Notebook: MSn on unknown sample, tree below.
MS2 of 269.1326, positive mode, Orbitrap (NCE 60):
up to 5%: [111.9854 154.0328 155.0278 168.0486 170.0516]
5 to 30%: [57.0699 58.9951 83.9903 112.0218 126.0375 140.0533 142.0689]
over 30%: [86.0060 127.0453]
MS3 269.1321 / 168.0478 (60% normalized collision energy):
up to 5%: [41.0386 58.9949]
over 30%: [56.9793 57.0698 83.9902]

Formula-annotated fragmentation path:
C13H21N2O2S+, minus C5H11NO gives C8H10NOS+
1. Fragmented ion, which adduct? [M+H]+
2. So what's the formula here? C13H20N2O2S
3. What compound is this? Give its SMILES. CC(C)(C)c1ncc(C(=O)NCC2CCCO2)s1
